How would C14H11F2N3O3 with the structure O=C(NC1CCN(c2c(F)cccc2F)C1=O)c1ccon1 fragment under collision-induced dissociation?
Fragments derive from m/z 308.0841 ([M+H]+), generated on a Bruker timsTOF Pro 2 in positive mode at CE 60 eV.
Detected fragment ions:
above 30% of base peak: m/z 142.0465 95.0296 140.0310
5-30%: m/z 75.0235 102.0343 120.0250 122.0405 148.0308 74.0159 113.0202
below 5%: m/z 96.0086 148.0563
CCS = 162.9
